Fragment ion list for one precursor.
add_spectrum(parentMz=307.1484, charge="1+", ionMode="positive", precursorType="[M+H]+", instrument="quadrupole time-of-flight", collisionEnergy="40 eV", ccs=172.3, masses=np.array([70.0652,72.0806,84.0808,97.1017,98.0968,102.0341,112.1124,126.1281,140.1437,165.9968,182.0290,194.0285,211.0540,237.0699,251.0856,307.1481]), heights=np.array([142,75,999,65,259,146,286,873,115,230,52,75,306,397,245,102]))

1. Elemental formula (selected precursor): C16H23N2O2S+
2. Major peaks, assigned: 237.0699 C11H13N2O2S+; 126.1281 C8H16N+; 84.0808 C5H10N+
3. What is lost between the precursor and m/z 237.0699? C5H10
4. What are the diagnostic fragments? 70.0652 = pyrrolinium (proline/pyrrolidine immonium)
5. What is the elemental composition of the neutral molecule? C16H22N2O2S
6. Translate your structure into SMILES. CCC1CCC(C)N1CCS(=O)(=O)c1ccc(C#N)cc1
